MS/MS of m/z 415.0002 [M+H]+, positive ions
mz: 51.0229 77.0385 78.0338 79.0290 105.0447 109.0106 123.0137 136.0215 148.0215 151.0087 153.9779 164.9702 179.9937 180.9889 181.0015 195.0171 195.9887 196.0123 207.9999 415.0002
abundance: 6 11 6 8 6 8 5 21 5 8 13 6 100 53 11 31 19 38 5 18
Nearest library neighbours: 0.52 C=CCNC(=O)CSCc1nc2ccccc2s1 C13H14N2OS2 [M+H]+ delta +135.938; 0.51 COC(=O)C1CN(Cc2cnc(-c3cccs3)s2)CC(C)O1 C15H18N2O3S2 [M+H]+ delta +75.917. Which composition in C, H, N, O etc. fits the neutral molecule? C16H15ClN2O3S3. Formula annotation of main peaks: 196.0123 C8H8N2S2+; 180.9889 C7H5N2S2+; 179.9937 C8H6NS2+. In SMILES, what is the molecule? CSc1nc2ccc(S(=O)(=O)NCCOc3ccc(Cl)cc3)cc2s1. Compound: N-[2-(4-chlorophenoxy)ethyl]-2-(methylsulfanyl)-1,3-benzothiazole-6-sulfonamide. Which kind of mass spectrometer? Orbitrap ID-X, MSn scans merged into one pseudo-MS2. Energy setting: NCE 20/40/45/60 merged.
